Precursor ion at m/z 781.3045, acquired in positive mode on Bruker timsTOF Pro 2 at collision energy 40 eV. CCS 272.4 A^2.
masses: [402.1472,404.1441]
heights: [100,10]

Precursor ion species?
[2M+Na]+
exact_mass_neutral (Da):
379.1566
Molecular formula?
C18H25N3O4S
